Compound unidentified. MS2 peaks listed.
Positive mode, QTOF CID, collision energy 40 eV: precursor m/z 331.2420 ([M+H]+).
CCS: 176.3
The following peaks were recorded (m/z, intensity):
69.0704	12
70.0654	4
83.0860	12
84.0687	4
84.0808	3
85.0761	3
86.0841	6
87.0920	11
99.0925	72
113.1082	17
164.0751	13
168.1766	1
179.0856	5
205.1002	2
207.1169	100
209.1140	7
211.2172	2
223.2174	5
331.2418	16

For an [M+H]+ ion, the uncharged species has mass 331.2420 - 1.0073 = 330.2347 Da.
Elemental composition C17H34N2O2S (+1.9 ppm, RDBE 2), picked from 11 formulas within 10 ppm.
Reading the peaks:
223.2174 C14H27N2+, loss of C3H8O2S
209.1140 C11H17N2S+, loss of C6H18O2
164.0751 C6H14NO2S+, loss of C11H21N
113.1082 C6H13N2+, loss of C11H22O2S
99.0925 C5H11N2+, loss of C12H24O2S
87.0920 C4H11N2+, loss of C13H24O2S
86.0841 C4H10N2+, loss of C13H25O2S
83.0860 C6H11+, loss of C11H24N2O2S
69.0704 C5H9+, loss of C12H26N2O2S
Fragmentation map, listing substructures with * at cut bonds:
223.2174 *CN1CCN(C2CCC(C(C)C)CC2)CC1
113.1082 *CCN1CCN(*)CC1
99.0925 *CN1CCN(*)CC1
87.0920 *N1CCN(*)CC1
Top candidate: 1-[2-(ethanesulfonyl)ethyl]-4-[4-(propan-2-yl)cyclohexyl]piperazine, C17H34N2O2S, SMILES CCS(=O)(=O)CCN1CCN(C2CCC(C(C)C)CC2)CC1
